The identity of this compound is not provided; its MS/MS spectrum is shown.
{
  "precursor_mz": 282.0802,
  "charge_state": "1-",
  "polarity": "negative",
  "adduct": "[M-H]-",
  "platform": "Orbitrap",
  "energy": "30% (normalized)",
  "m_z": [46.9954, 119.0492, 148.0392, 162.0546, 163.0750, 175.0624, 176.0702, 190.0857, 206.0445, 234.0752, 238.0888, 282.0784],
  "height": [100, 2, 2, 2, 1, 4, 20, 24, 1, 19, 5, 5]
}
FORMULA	C13H17NO4S
GROUPS	carboxylic acid; amide; methoxy; thioether; benzene ring
SMILES	S(C)CCC(NC(=O)c1ccc(OC)cc1)C(=O)O
